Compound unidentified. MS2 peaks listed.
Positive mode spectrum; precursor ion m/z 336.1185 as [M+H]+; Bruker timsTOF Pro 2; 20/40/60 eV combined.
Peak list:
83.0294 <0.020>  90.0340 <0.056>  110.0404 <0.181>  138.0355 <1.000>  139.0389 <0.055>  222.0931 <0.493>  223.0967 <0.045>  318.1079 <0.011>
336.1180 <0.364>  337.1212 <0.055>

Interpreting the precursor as [M+H]+ gives M = 336.1185 - 1.0073, i.e. 335.1112 Da.
There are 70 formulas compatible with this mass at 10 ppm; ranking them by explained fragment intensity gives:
C13H19F2N3O3S -0.9 ppm, 97%
C16H18FN3O2S +2.5 ppm, 97%
C15H20ClF2NO3 +3.7 ppm, 97%
C14H20F2NO4P +4.2 ppm, 97%
C13H16F3N3O4 +5.8 ppm, 97%
Although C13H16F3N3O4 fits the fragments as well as C16H18FN3O2S does, the formula is C16H18FN3O2S (+2.5 ppm, RDBE 9).
Fragment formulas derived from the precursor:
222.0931 C12H13FNO2+, loss of C4H6N2S
138.0355 C7H5FNO+, loss of C9H14N2OS
110.0404 C6H5FN+, loss of C10H14N2O2S
90.0340 C6H4N+, loss of C10H15FN2O2S
Fragment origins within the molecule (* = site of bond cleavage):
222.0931 *C(=O)c1ccc(NC(=O)CC(C)C)c(F)c1
110.0404 *Nc1ccc(*)cc1F
All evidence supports C16H18FN3O2S with the connectivity Cc1csc(NC(=O)c2ccc(NC(=O)CC(C)C)c(F)c2)n1.
